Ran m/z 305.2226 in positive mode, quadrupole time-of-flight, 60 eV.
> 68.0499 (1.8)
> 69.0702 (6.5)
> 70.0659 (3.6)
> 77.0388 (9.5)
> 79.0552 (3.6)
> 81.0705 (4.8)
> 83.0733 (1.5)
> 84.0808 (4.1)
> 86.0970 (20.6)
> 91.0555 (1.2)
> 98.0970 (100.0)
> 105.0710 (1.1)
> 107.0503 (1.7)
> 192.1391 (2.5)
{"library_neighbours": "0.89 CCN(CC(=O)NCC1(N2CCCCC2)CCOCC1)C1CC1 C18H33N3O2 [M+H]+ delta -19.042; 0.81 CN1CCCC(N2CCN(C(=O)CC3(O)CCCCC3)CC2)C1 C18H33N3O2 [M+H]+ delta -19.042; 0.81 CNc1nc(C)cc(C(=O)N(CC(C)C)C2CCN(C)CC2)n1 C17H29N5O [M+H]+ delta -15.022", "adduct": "[M+H]+", "neutral_mass": "304.2151", "formula": "C18H28N2O2", "diagnostic_ions": "86.0970 = leucine/isoleucine immonium, 84.0808 = tetrahydropyridinium (piperidine type), 77.0388 = phenyl", "smiles": "c1ccccc1OCC1CCN(C(=O)C(N)CC(C)C)CC1"}
